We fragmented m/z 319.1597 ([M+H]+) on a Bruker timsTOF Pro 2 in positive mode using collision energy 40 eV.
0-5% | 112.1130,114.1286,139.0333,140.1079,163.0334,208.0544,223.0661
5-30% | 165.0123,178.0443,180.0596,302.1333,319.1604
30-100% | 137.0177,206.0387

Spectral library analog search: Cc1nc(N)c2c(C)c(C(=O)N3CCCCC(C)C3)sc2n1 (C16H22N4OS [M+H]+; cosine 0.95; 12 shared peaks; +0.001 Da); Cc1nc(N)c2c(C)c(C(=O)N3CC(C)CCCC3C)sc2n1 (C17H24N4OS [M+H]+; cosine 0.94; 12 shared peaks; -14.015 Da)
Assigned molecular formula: C16H22N4OS
Compound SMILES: CC1CCC(C)CN1C(=O)c1sc2nc(C)nc(N)c2c1C
